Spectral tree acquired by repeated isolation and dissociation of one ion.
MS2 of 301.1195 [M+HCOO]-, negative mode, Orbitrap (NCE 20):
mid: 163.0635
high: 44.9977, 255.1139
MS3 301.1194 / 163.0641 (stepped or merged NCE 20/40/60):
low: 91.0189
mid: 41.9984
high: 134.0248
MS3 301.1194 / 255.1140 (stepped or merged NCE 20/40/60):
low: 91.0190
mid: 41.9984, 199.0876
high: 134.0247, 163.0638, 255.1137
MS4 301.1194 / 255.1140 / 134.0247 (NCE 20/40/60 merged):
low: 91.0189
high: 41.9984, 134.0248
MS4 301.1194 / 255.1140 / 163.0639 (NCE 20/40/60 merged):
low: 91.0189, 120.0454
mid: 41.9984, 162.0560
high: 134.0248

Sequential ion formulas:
C16H17N2O4-, minus C7H8NO2 gives C9H9NO2-
C16H17N2O4-, minus CH2O2 gives C15H15N2O2-, minus C8H11N gives C7H4NO2-
C16H17N2O4-, minus CH2O2 gives C15H15N2O2-, minus C6H6N gives C9H9NO2-
Suggest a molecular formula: C15H16N2O2. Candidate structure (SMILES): CCC(=O)Nc1cccc(OCc2cccnc2)c1.
